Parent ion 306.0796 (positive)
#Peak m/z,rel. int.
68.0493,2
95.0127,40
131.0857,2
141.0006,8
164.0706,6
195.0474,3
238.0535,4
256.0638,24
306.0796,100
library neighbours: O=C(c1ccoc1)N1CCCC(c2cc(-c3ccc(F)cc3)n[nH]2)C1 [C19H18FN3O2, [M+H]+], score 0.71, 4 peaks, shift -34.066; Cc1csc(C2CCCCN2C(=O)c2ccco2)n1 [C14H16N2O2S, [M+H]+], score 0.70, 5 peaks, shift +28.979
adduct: [M+H]+
candidate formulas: C9H14F3NO7 (+0.3 ppm), C15H15NO4S (+0.5 ppm), C10H13ClF5N3 (+1.7 ppm); 28 CHNOPSFCl formulas within 5 ppm
formula: C15H15NO4S
groups: amide, sulfone, benzene ring, pyrrolidine, furan
smiles: O=C(c1ccco1)N1CCC(S(=O)(=O)c2ccccc2)C1
instrument: Orbitrap ID-X
collision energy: 20% (normalized)
